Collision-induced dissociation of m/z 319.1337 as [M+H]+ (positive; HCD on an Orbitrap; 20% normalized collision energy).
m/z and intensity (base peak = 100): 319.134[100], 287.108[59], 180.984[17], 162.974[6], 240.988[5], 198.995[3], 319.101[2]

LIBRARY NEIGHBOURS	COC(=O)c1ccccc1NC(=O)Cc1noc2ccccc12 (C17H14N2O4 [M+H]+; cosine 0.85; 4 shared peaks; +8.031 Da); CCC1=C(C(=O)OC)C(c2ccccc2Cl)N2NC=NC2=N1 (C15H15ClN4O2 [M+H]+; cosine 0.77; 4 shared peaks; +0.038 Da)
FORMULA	C14H18N6OS
FRAGMENTS	287.108 C13H15N6S+
SMILES	c1(N2CC3CN(c4nc(COC)ns4)CC3C2)cnccn1
